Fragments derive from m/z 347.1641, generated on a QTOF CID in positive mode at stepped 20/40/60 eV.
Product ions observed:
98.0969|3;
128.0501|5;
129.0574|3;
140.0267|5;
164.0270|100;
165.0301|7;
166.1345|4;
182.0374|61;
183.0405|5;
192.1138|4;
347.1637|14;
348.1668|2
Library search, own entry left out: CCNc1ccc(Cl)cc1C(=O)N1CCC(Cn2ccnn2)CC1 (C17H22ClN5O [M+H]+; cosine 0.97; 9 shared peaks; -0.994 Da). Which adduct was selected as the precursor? [M+H]+. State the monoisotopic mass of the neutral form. 346.1560. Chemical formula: C18H23ClN4O. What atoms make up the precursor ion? C18H24ClN4O+. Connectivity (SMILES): c1cnn(CC2CCN(C(=O)c3cc(Cl)ccc3NCC)CC2)c1. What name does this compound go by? 4-chloro-N-ethyl-2-{4-[(1H-pyrazol-1-yl)methyl]piperidine-1-carbonyl}aniline.
